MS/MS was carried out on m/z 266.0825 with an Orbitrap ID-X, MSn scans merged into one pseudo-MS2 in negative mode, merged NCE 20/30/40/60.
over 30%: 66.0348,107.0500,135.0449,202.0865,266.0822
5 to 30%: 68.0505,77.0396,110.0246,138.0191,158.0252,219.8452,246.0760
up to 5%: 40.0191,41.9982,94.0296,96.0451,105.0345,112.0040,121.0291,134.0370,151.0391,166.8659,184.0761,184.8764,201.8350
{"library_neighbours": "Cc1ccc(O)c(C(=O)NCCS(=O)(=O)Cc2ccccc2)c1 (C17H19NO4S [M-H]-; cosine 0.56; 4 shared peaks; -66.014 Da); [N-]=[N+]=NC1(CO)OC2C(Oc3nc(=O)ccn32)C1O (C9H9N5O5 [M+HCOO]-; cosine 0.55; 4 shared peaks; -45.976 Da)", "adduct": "[M-H]-", "candidate_formulas": "C7H15FN5O3P (+0.5 ppm), C8H14F5NO3 (+1.5 ppm), C9H13N7OS (-1.7 ppm), C8H17N3O5S (+3.3 ppm), C13H14FNO4 (-3.4 ppm); 13 CHNOPSFCl formulas within 5 ppm", "formula": "C13H14FNO4", "groups": "carboxylic acid; carbamate; benzene ring; pyrrolidine", "smiles": "O=C(O)C1CC(F)CN1C(=O)OCc1ccccc1"}
